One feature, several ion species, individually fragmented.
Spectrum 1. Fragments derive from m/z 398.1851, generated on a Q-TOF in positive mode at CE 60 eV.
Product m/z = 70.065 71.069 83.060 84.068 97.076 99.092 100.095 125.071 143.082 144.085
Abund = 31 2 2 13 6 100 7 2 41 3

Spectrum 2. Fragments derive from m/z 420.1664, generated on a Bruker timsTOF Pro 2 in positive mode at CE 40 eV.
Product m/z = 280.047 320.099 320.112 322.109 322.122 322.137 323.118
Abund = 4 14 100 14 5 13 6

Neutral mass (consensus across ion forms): 397.1778 from 398.1851 as [M+H]+; 397.1772 from 420.1664 as [M+Na]+
Formula	C19H28ClN3O4
Fragments	from the [M+H]+ precursor, 143.082 C6H11N2O2+, 99.092 C5H11N2+, 97.076 C5H9N2+, 84.068 C4H8N2+, 70.065 C4H8N+
Smiles	CC(C)(C)OC(=O)N1CCN(CC(=O)NCCOc2ccc(Cl)cc2)CC1
Name	tert-butyl 4-({[2-(4-chlorophenoxy)ethyl]carbamoyl}methyl)piperazine-1-carboxylate
